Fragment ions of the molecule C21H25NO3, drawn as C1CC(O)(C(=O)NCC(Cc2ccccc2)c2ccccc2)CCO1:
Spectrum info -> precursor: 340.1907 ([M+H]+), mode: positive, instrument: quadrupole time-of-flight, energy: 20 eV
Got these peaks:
s [over 30%] | 292.1700 [C20H22NO+]
m [5 to 30%] | 224.1438 [C16H18N+], 322.1813 [C21H24NO2+], 340.1912 [C21H26NO3+]
w [up to 5%] | 117.0708 [C9H9+], 212.1436 [C15H18N+]
Collision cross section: 182.1
